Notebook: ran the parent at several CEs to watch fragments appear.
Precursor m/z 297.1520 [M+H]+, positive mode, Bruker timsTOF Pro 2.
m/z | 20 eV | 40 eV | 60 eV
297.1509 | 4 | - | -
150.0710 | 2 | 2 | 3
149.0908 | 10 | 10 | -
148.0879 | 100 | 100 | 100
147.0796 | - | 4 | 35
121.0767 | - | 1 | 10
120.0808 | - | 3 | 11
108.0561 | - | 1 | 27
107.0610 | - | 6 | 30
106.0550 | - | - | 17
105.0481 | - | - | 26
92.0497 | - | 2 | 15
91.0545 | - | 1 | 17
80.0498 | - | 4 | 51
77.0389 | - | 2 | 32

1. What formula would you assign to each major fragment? 148.0879 C8H10N3+; 147.0796 C8H9N3+; 91.0545 C7H7+; 77.0389 C6H5+
2. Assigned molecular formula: C17H17FN4
3. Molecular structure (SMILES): Cc1n[nH]c2ncc(CN3CCCc4ccc(F)cc43)cc12
